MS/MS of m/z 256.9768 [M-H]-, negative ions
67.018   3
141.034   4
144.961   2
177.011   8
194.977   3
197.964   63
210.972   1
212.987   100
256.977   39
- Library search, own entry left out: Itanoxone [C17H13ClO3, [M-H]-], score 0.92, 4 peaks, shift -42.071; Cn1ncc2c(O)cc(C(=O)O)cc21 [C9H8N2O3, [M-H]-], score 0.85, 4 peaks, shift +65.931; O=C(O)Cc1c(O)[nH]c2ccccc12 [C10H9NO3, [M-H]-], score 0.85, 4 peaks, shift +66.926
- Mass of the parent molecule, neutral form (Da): 257.9850
- Provide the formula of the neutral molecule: C11H8Cl2O3
- Which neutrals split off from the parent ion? CO2 (carbon dioxide) to 212.987
- Annotation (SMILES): O=C(O)C1CC1C(=O)c1ccc(Cl)c(Cl)c1
- MS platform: Orbitrap ID-X
- Which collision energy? NCE 20%
